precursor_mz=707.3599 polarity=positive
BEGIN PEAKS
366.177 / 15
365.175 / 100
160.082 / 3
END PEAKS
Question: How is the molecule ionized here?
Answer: [2M+Na]+
Question: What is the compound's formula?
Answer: C19H23FN4O
Question: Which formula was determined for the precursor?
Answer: C38H46F2N8NaO2+
Question: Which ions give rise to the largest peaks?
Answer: 365.175 C19H23FN4NaO+
Question: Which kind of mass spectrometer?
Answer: Bruker timsTOF Pro 2
Question: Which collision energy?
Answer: 60 eV
Question: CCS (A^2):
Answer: 254.2
